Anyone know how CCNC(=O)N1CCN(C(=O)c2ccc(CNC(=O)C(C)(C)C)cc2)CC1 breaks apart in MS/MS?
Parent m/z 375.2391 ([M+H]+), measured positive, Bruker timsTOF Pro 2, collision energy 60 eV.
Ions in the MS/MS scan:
strong (>30%): 218.119
medium (5-30%): 89.039 105.034 106.066 116.050 133.054 134.060 190.123
weak (<5%): 77.039 79.055 105.071 107.049
Ion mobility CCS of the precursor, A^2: 185.6
